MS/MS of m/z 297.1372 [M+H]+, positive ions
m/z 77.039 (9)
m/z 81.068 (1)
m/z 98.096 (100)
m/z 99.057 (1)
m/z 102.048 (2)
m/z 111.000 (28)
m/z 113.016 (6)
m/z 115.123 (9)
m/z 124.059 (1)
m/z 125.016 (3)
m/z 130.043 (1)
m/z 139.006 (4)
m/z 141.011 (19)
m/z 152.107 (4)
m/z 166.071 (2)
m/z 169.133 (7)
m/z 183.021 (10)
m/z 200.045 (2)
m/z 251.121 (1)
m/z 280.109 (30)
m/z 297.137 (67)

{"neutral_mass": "296.1292", "formula": "C15H21ClN2O2", "precursor_ion": "C15H22ClN2O2+", "smiles": "CC1CC(N)CCN1C(=O)CCOc1ccc(Cl)cc1", "instrument": "Bruker timsTOF Pro 2", "collision_energy": "stepped 20/40/60 eV", "ccs": "172.3"}
